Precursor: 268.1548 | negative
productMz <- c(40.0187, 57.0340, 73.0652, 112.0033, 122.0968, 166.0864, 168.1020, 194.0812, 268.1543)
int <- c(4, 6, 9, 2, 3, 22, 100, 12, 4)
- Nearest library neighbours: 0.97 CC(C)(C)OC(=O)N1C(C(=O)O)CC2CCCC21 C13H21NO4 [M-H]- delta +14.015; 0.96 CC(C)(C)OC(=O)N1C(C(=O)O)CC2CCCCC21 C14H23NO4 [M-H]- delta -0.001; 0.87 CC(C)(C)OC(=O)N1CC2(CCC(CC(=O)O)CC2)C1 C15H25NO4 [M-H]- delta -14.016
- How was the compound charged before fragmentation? [M-H]-
- Neutral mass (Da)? 269.1627
- Neutral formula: C14H23NO4
- Any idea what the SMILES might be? CC(C)(C)OC(=O)N1CC2(CCCC2)CC1C(=O)O
- Instrument: Orbitrap ID-X
- Collision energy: 45% (normalized)
